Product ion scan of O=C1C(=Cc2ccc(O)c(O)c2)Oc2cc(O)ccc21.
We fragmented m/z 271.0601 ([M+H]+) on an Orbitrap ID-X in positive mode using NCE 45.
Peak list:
Medium (5–30 %)	161.0232; 169.0648; 253.0495; 271.0603
Tall (> 30 %)	137.0232; 197.0597; 215.0704; 225.0548
